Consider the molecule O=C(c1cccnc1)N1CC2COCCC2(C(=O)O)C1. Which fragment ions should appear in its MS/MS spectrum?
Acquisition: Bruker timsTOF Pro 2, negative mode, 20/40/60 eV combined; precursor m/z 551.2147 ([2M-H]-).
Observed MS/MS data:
121.0405 | 7; 201.1038 | 3; 231.1144 | 32; 275.1043 | 100
Collision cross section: 227.0
